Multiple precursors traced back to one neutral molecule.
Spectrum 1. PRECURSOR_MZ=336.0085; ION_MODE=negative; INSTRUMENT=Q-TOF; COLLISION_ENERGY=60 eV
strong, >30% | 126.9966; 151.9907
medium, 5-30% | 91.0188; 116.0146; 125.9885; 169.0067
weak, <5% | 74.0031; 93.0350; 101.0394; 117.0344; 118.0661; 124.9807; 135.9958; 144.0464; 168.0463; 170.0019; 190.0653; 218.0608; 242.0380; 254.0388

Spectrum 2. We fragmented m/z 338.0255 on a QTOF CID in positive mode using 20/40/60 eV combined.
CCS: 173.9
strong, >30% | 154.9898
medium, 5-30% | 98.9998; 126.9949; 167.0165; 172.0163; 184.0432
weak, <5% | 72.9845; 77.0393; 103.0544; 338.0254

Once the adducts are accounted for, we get 337.0158 from 336.0085 as [M-H]-, 337.0182 from 338.0255 as [M+H]+.
Q: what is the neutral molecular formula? C15H12ClNO4S
Interpreted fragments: from the [M+H]+ precursor, 184.0432 C8H10NO2S+; 172.0163 C7H7ClNO2+; 154.9898 C7H4ClO2+; 126.9949 C6H4ClO+; 98.9998 C5H4Cl+
What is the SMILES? O=C(NC1CS(=O)(=O)c2ccccc21)c1cc(Cl)ccc1O
